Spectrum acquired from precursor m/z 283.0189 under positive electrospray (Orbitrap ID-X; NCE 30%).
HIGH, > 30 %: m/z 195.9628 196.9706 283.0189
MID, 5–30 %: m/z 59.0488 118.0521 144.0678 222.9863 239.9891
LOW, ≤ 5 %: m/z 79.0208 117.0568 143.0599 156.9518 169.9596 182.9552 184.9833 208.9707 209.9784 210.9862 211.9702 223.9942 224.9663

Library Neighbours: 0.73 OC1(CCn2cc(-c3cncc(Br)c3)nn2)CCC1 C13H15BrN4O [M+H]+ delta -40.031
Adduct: [M+H]+
Formula: C10H11BrN4O
Precursor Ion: C10H12BrN4O+
Fragments: 156.9518 C5H4BrN+, 59.0488 C3H7O+
Smiles: COCCn1cc(-c2cncc(Br)c2)nn1
